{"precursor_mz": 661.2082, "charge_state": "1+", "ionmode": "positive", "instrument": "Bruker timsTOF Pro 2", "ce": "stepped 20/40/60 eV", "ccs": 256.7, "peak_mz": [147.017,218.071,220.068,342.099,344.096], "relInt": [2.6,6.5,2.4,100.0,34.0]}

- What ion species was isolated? [2M+Na]+
- Give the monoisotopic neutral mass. 319.1088
- What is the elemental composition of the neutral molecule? C16H18ClN3O2
- Formula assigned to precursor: C32H36Cl2N6NaO4+
- Top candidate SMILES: Cc1cc(NC(=O)N2CCCC2Cc2ccccc2Cl)no1
